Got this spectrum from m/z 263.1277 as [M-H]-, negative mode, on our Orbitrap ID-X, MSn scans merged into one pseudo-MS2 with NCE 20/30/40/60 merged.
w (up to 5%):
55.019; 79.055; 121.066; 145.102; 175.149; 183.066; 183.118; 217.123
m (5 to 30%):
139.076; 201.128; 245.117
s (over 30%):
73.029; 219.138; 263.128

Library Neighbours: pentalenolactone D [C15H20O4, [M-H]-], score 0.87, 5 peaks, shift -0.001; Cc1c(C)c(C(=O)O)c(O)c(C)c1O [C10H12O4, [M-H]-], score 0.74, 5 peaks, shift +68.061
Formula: C15H20O4
Fragments: 245.117 C15H17O3-; 219.138 C14H19O2-; 73.029 C3H5O2-
Class: Prenol lipids / Terpene lactones
Groups: carboxylic acid, lactone
Smiles: CC1=CC2OC(=O)C(C)C2CCC(C(=O)O)=CCC1
